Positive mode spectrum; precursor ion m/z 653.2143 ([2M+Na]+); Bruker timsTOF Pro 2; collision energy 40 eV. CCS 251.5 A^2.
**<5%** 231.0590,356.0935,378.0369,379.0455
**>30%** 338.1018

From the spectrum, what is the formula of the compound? C15H14FN5O2
Elemental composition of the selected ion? C30H28F2N10NaO4+
What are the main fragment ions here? 338.1018 C15H14FN5NaO2+
Which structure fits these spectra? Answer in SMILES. CC(C)n1nnnc1-c1ccc(NC(=O)c2ccoc2)cc1F
